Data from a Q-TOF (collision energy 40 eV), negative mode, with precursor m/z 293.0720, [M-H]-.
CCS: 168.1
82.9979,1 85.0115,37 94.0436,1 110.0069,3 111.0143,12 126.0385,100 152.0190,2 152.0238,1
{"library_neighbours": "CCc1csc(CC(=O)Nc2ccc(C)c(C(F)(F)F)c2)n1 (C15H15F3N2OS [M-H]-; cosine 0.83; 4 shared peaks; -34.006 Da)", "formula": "C12H14N4O3S", "fragments": "126.0385 C6H8NS-", "smiles": "Cc1nc(CC(=O)Nc2ccn(CC(=O)O)n2)c(C)s1"}
